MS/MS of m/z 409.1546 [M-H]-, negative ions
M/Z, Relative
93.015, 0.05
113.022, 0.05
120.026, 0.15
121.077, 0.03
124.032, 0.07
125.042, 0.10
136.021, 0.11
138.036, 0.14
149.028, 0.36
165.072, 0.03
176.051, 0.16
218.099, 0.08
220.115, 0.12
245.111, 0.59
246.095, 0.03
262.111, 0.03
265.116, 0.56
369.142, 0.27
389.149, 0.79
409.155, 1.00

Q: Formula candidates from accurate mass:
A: C21H22F4N2O2 (+0.3 ppm), C11H28F2N6O4S2 (+9.1 ppm), C11H28FN4O9P (+10.0 ppm); 147 CHNOPSFCl formulas within 10 ppm
Q: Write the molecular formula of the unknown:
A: C21H22F4N2O2
Q: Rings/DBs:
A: 10
Q: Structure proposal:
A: CC(C)(CCC(=O)NCc1ccc(F)cc1F)C(=O)NCc1ccc(F)cc1F
Q: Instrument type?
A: Bruker timsTOF Pro 2
Q: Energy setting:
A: 20/40/60 eV combined
Q: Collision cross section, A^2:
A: 192.6
